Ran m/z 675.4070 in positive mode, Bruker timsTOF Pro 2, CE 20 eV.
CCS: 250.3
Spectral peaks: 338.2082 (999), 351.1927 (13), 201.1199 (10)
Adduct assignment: [2M+H]+
Q: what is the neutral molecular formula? C17H27N3O4
Precursor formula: C34H55N6O8+
Major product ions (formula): 338.2082 C17H28N3O4+
Inferred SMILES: C(=O)(NC1CC(=O)N(C2CC2C)C1)N1CC(C)C(C)(C(=O)OC)C1
